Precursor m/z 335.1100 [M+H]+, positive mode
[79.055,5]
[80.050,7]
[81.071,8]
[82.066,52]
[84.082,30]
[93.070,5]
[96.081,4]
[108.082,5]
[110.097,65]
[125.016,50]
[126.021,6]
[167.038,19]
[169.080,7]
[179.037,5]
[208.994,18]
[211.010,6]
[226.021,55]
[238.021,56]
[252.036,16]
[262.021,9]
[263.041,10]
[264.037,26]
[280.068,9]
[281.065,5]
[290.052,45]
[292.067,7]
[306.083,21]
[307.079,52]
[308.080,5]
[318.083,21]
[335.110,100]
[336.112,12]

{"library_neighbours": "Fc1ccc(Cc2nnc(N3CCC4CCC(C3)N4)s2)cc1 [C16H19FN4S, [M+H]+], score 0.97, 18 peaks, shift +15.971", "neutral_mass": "334.1019", "formula": "C16H19ClN4S", "precursor_ion": "C16H20ClN4S+", "fragments": "307.079 C14H16ClN4S+; 238.021 C10H9ClN3S+; 226.021 C9H9ClN3S+; 110.097 C7H12N+; 82.066 C5H8N+", "groups": "secondary amine; benzene ring; pyrrolidine; aryl chloride", "smiles": "Clc1ccc(Cc2nnc(N3CCC4CCC(C3)N4)s2)cc1", "instrument": "Bruker timsTOF Pro 2", "collision_energy": "40 eV", "ccs": "180.5"}
